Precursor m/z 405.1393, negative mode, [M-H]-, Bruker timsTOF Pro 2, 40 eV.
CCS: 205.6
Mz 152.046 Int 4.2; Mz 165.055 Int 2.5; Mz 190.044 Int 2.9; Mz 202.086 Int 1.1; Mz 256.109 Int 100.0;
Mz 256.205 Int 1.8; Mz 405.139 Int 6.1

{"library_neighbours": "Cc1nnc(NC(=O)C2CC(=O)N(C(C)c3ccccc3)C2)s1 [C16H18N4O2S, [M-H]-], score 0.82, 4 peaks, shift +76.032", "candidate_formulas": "C22H22N4O2S (+0.6 ppm), C18H31Cl2F3S (-2.4 ppm), C10H25F2N8O3PS (-2.5 ppm), C20H29Cl2FO3 (-3.0 ppm), C15H24F5N2O3P (+5.2 ppm); 163 CHNOPSFCl formulas within 10 ppm", "formula": "C22H22N4O2S", "rdbe": "14", "smiles": "O=C(Nc1nnc(Cc2ccccc2)s1)C1CC(=O)N(CCc2ccccc2)C1"}
